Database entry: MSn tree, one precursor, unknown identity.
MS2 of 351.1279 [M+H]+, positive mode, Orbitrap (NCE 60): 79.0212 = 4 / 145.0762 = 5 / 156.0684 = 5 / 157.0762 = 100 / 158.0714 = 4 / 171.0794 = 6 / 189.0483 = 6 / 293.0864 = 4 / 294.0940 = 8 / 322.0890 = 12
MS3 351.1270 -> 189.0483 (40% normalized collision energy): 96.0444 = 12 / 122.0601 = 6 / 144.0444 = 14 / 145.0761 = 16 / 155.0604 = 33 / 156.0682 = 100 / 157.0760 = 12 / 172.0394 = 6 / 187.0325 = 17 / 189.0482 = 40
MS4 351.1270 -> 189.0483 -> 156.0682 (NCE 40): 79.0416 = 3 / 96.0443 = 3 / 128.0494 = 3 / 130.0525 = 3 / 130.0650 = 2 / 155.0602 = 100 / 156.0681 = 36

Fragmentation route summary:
C19H19N4OS+ -(C9H10N2O)-> C10H9N2S+ -(HS)-> C10H8N2+
1. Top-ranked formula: C19H18N4OS
2. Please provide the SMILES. s1cc(-c2c(C)nc3ccccn23)nc1Nc1ccc(OCC)cc1
